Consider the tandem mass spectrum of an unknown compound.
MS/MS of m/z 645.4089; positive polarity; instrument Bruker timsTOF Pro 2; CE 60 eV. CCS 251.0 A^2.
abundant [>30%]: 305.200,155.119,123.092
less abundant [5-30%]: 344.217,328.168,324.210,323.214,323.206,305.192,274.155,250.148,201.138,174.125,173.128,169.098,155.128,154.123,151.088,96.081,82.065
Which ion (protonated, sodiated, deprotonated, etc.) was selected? [2M+H]+
Monoisotopic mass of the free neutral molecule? 322.2005
Determine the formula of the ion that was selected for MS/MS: C32H53N8O6+
Major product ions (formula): 323.206 C16H27N4O3+; 155.119 C8H15N2O+; 123.092 C7H11N2+; 96.081 C6H10N+; 82.065 C5H8N+
Looking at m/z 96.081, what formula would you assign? C6H10N+
Which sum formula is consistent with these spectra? C16H26N4O3
Anyone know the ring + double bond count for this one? 6
What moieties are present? amide; alcohol; piperidine; pyrazole
Which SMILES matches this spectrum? CNC(=O)CC1(O)CCCN(C(=O)Cc2c(C)nn(C)c2C)C1
